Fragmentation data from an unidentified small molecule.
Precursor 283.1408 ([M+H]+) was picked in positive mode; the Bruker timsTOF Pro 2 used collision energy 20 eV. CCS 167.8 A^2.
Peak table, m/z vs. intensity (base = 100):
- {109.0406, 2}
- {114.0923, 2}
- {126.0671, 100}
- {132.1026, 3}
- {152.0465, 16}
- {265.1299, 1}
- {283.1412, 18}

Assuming [M+H]+, what neutral mass results? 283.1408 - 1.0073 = 282.1335 Da.
21 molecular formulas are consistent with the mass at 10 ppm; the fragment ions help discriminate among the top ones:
C9H19FN4O5 -1.5 ppm, 100%
C12H18N4O4 +2.5 ppm, 100%
C10H20F2N4OS +3.3 ppm, 96%
C10H23N2O5P -3.3 ppm, 100%
C11H21F2N2O2P +9.4 ppm, 87%
Rather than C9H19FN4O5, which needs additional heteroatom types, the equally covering C12H18N4O4 is selected (+2.5 ppm, RDBE 6).
Top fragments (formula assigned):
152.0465 C6H6N3O2+, loss of C6H13NO2
126.0671 C5H8N3O+, loss of C7H11NO3
Give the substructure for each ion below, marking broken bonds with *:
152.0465 *C(=O)Nc1ccnc(OC)n1
126.0671 *Nc1ccnc(OC)n1
Final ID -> O(C)c1nccc(NC(=O)NCC2(O)CCOCC2)n1 | C12H18N4O4
Isomers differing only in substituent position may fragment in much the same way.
